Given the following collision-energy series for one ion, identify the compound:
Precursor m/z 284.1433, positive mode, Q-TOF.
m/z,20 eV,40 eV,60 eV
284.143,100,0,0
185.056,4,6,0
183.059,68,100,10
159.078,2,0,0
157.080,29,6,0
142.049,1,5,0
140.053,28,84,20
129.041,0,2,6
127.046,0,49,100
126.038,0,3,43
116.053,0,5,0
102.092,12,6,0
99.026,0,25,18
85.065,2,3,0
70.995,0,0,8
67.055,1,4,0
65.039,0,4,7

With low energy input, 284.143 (C13H22N3O2S+) is the prominent product ion; with high energy input, 127.046 (C6H9NS+) is.
{"adduct": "[M+H]+", "fragments": "183.059 C8H11N2OS+; 157.080 C7H13N2S+; 140.053 C7H10NS+; 127.046 C6H9NS+; 126.038 C6H8NS+; 102.092 C5H12NO+", "formula": "C13H21N3O2S", "smiles": "Cc1nc(C)c(CCNC(=O)NCC2CCOC2)s1"}
